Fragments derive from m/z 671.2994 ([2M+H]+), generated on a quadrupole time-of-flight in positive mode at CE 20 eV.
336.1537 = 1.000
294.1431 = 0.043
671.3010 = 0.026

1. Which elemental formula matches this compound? C14H20F3N3O3
2. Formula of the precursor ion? C28H41F6N6O6+
